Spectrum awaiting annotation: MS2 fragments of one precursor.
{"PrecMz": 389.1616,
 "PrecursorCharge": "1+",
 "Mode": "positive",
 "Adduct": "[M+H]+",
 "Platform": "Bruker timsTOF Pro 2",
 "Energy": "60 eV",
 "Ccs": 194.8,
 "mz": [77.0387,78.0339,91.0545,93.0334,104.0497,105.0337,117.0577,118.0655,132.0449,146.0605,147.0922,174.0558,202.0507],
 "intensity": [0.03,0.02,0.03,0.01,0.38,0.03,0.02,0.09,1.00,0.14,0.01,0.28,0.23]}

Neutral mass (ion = [M+H]+): 389.1616 - 1.0073 = 388.1543 Da.
Within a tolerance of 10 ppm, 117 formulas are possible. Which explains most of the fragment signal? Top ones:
C15H20N10OS +0.3 ppm, 100%
C16H26Cl2N6O -0.5 ppm, 100%
C19H21FN4O4 -0.9 ppm, 100%
C22H20N4O3 +2.0 ppm, 100%
Equal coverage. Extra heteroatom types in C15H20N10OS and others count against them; C22H20N4O3 stands (+2.0 ppm, RDBE 15).
Observed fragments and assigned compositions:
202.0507 C11H8NO3+, loss of C11H13N3
174.0558 C10H8NO2+, loss of C12H13N3O
146.0605 C9H8NO+, loss of C13H13N3O2
132.0449 C8H6NO+, loss of C14H15N3O2
104.0497 C7H6N+, loss of C15H15N3O3
All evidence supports C22H20N4O3 with the connectivity Cc1ccc(-n2nc(C)cc2NC(=O)c2cccc(N3C(=O)CCC3=O)c2)cc1.
